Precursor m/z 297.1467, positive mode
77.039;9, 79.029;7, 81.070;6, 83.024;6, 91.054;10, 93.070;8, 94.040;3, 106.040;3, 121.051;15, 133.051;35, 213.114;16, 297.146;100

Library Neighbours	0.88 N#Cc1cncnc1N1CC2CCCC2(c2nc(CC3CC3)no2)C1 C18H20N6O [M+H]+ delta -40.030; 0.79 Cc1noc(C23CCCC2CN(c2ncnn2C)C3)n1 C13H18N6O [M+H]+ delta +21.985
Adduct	[M+H]+
Formula	C15H16N6O
Precursor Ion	C15H17N6O+
Rdbe	11
Smiles	Cc1noc(C23CCCC2CN(c2ncncc2C#N)C3)n1
Instrument	Bruker timsTOF Pro 2
Collision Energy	20/40/60 eV combined
Ccs	174.8
